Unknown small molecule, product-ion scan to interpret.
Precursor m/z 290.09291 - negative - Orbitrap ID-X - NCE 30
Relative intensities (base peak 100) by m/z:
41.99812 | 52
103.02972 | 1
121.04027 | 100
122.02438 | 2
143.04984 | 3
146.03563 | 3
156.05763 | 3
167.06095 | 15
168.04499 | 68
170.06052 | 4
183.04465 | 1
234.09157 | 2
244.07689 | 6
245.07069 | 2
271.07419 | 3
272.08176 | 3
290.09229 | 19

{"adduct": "[M-H]-", "formula": "C17H13N3O2", "smiles": "c1(C(=O)NN=Cc2c(O)ccc3ccccc23)ccncc1"}
